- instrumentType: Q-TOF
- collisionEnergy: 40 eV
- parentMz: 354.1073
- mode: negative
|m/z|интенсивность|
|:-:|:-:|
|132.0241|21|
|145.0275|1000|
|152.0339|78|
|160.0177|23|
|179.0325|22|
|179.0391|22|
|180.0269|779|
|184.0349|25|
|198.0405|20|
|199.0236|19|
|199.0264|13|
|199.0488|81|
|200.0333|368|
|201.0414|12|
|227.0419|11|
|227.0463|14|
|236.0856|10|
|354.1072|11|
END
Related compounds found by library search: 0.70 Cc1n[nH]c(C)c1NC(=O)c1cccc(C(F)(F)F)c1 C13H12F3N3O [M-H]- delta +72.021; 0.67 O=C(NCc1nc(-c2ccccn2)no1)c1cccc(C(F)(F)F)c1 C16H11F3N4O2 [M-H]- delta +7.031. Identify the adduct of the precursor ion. [M-H]-. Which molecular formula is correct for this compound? C16H16F3N3O3. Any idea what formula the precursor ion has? C16H15F3N3O3-. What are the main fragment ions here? 199.0488 C9H6F3N2-, 145.0275 C7H4F3-. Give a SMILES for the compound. O=C(NCC1CCOC1)c1nn(-c2ccccc2C(F)(F)F)cc1O.
